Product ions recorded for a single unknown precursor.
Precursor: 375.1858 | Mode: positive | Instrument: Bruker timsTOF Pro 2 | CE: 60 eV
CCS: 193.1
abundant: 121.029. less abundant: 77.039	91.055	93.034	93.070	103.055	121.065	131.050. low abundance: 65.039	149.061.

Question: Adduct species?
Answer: [M+H]+
Question: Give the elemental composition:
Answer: C19H26N4O2S
Question: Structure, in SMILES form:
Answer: CCOc1ccccc1C(=O)N1CCN(c2nnc(C(C)(C)C)s2)CC1
